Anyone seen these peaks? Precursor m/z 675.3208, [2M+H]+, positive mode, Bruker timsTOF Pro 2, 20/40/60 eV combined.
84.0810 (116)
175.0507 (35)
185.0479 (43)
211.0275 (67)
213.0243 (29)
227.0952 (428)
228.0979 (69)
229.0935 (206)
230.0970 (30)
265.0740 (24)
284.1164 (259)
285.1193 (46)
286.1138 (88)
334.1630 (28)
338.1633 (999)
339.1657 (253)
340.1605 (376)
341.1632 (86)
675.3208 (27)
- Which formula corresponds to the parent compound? C17H24ClN3O2
- Annotate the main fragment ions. 338.1633 C17H25ClN3O2+; 284.1164 C13H19ClN3O2+; 227.0952 C11H16ClN2O+; 211.0275 C9H8ClN2O2+; 185.0479 C8H10ClN2O+; 175.0507 C9H7N2O2+; 84.0810 C5H10N+
- Structural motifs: amide, secondary amine, benzene ring, aryl chloride
- Elucidated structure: c1(NC(=O)CNCC2CC2)cc(C(=O)N(C)C(C)C)ccc1Cl
